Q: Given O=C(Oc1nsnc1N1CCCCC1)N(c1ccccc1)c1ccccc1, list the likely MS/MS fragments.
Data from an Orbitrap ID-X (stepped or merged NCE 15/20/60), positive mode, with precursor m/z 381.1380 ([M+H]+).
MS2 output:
- abundant, above 30% of base peak: 168.0807 196.0756
- less abundant, 5-30%: 65.0383 167.0729 381.1376
- low abundance, below 5%: 93.0332 95.0488 111.0438
